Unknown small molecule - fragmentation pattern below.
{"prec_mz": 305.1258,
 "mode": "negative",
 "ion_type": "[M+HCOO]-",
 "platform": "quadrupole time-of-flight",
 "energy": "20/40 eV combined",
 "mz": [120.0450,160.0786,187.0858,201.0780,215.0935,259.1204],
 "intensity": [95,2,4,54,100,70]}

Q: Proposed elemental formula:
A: C13H16N4O2
Q: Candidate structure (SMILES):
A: CC(O)Cn1cc(CNC(=O)c2ccccc2)nn1
Q: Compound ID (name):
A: N-{[1-(2-hydroxypropyl)-1H-1,2,3-triazol-4-yl]methyl}benzamide
